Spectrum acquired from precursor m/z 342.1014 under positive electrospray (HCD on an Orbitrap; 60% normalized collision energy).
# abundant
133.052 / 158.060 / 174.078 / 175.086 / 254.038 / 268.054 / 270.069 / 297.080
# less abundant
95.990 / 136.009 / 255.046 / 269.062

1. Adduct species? [M+H]+
2. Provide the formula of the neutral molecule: C16H15N5O2S
3. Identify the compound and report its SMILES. C(Sc1ccc(-n2nccc2-c2ccc(OC)cc2)nn1)C(N)=O
